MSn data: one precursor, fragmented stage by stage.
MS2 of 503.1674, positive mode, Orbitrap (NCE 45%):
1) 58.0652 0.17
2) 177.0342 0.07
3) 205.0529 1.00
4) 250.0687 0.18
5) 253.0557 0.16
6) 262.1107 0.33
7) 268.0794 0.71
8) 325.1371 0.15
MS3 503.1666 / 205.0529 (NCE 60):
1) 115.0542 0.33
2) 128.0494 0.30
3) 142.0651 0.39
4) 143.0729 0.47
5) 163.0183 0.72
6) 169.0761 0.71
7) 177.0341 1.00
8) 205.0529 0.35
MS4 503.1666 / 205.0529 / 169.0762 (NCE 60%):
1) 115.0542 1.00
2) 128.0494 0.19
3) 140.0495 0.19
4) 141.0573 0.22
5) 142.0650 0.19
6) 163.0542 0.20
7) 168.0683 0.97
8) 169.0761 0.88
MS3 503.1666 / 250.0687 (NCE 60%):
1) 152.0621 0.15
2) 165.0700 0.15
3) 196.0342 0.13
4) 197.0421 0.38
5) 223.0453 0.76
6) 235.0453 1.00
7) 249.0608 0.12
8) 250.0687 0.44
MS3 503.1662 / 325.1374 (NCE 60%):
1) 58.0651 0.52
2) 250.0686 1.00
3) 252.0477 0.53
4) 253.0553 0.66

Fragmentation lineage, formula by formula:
C28H28ClN4OS+, minus C17H18N2OS gives C11H10ClN2+, minus ClH gives C11H9N2+
C28H28ClN4OS+, minus C12H16ClN3O gives C16H12NS+
C28H28ClN4OS+, minus C9H7ClN2 gives C19H21N2OS+
Question: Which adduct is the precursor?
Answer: [M+H]+
Question: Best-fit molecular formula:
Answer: C28H27ClN4OS
Question: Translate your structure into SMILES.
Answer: c1cccc2c(=O)c3c(NCCN(C)CCNc4ccnc5cc(Cl)ccc45)ccc(C)c3sc12
